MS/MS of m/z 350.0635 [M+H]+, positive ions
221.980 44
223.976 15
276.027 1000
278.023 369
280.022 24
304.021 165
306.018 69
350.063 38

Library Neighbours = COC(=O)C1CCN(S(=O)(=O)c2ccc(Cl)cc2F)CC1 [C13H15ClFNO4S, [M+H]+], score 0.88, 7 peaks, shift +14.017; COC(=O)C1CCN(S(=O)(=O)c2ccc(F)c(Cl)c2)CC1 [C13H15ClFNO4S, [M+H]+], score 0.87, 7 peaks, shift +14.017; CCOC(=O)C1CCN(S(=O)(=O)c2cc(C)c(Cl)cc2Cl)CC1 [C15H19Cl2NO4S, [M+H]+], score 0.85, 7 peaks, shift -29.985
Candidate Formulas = C10H16ClF3N3O3P (-2.2 ppm), C14H17ClFNO4S (+3.3 ppm), C8H15F3N5O3PS (-6.6 ppm), C10H13F2N7OS2 (-8.3 ppm); 106 CHNOPSFCl formulas within 10 ppm
Formula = C14H17ClFNO4S
Groups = ester, sulfonamide, benzene ring, piperidine, aryl fluoride, aryl chloride
Smiles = CCOC(=O)C1CCCN(S(=O)(=O)c2cccc(Cl)c2F)C1
Instrument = Bruker timsTOF Pro 2
Collision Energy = 20 eV
Ccs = 169.1
